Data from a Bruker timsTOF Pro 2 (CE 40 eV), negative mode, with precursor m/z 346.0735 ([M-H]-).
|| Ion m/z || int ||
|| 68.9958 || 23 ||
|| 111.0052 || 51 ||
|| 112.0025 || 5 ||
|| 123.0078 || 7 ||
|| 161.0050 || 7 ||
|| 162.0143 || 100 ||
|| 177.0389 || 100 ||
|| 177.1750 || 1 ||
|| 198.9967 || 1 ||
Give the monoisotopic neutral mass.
347.0803
Possible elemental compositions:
C15H16F3NO3S (+1.4 ppm), C12H16Cl2FN7 (-5.9 ppm), C10H19F2N3O4S2 (+6.5 ppm); 92 CHNOPSFCl formulas within 10 ppm
Molecular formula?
C15H16F3NO3S
Give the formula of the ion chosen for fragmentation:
C15H15F3NO3S-
Number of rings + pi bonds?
7
SMILES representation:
c1cc2sc(C(=O)NCCC(O)C(F)(F)F)c(C)c2cc1OC
